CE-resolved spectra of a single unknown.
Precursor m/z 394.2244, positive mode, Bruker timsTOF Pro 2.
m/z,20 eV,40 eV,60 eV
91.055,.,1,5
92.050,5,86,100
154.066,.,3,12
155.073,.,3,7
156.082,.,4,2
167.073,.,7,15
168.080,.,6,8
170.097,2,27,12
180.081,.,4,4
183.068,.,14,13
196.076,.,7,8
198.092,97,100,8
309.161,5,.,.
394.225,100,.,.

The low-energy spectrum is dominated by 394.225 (C22H28N5O2+), the high-energy spectrum by 92.050 (C6H6N+).
1. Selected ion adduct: [M+H]+
2. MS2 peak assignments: 198.092 C13H12NO+; 170.097 C12H12N+; 167.073 C12H9N+; 154.066 C11H8N+; 92.050 C6H6N+
3. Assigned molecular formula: C22H27N5O2
4. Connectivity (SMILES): CN(C)c1noc(C2CCCN(Cc3ccccc3OCc3cccnc3)C2)n1
